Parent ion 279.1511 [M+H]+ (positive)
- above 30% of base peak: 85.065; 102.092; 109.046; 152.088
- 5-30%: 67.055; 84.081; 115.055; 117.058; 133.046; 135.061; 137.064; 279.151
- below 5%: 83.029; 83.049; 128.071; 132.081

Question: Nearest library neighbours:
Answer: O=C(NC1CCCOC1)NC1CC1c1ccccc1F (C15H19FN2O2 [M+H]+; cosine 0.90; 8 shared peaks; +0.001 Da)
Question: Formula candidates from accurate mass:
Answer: C16H23O2P (+0.9 ppm), C15H19FN2O2 (+2.8 ppm), C10H19F5N2O (+7.4 ppm); 14 CHNOPSFCl formulas within 10 ppm
Question: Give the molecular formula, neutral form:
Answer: C15H19FN2O2
Question: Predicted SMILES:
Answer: c1cccc(C2CC2NC(=O)NCC2CCCO2)c1F
Question: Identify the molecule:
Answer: 3-[2-(2-fluorophenyl)cyclopropyl]-1-[(oxolan-2-yl)methyl]urea
Question: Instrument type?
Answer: Bruker timsTOF Pro 2
Question: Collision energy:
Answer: stepped 20/40/60 eV
Question: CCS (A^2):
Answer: 161.6
